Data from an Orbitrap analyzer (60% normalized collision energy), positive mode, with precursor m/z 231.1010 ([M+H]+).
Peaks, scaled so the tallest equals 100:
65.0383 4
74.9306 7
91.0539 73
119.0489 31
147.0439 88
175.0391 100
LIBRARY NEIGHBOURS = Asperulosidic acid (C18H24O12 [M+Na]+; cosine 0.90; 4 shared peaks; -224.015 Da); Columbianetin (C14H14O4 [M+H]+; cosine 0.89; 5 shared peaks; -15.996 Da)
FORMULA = C14H14O3
PRECURSOR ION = C14H15O3+
DIAGNOSTIC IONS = 91.0539 = benzyl/tropylium
CLASS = Phenylpropanoids and polyketides / Coumarins and derivatives
GROUPS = benzene ring
SMILES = CC1(C)CCc2c(ccc3ccc(=O)oc23)O1
NAME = Dihydroseselin
